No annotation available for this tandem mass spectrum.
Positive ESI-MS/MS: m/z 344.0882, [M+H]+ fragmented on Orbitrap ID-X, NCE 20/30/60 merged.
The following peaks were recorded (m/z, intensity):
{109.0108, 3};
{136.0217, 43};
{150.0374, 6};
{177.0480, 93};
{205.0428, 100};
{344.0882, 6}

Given [M+H]+, one obtains M = 344.0882 - 1.0073 = 343.0809 Da.
formula_candidates=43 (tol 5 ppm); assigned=C17H17N3OS2; error=-1.1 ppm; rdbe=11
Assign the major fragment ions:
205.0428 C10H9N2OS+, loss of C7H9NS
177.0480 C9H9N2S+, loss of C8H9NOS
150.0374 C8H8NS+, loss of C9H10N2OS
136.0217 C7H6NS+, loss of C10H12N2OS
109.0108 C6H5S+, loss of C11H13N3OS
Structural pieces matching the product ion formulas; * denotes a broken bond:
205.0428 *C(=O)CN(C)c1nc2ccccc2s1
177.0480 *CN(C)c1nc2ccccc2s1
109.0108 *Sc1ccccc1*
It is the C17H17N3OS2 compound drawn as CSc1ccccc1NC(=O)CN(C)c1nc2ccccc2s1.
